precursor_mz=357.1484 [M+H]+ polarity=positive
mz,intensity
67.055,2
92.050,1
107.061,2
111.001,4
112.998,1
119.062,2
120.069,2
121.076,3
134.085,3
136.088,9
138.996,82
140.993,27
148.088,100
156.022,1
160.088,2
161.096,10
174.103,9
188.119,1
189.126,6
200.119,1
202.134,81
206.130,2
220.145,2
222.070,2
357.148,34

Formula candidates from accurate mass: C19H21ClN4O (+2.1 ppm), C11H25ClN6O3S (+3.9 ppm), C14H18F6N4 (-6.9 ppm), C15H27F2O3PS (+6.9 ppm); 79 CHNOPSFCl formulas within 10 ppm
Formula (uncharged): C19H21ClN4O
Determine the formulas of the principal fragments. 202.134 C12H16N3+; 174.103 C10H12N3+; 138.996 C7H4ClO+; 136.088 C7H10N3+; 111.001 C6H4Cl+
Present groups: amide, benzene ring, pyrrolidine, pyrimidine, aryl chloride
Identify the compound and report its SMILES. O=C(NCC1CCCN1c1ncnc2c1CCC2)c1ccccc1Cl
Which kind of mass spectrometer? Bruker timsTOF Pro 2
Energy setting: 40 eV
Collision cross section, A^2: 178.9
